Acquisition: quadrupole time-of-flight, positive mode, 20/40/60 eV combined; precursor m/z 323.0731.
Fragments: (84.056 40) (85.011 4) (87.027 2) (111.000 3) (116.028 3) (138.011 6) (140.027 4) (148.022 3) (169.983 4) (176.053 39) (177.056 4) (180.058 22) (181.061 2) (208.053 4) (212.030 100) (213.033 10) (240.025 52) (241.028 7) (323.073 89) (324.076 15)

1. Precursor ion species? [M+H]+
2. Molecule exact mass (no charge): 322.0655
3. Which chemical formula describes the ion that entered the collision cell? C14H16ClN4OS+
4. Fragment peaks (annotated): 240.025 C11H11ClNOS+, 212.030 C10H11ClNS+, 84.056 C3H6N3+
5. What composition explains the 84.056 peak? C3H6N3+
6. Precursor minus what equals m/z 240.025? C3H5N3
7. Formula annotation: C14H15ClN4OS
8. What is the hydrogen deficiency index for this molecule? 9
9. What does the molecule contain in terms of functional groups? lactam, thioether, benzene ring, aryl chloride
10. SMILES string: Cn1cnnc1SC1CCCN(c2ccccc2Cl)C1=O
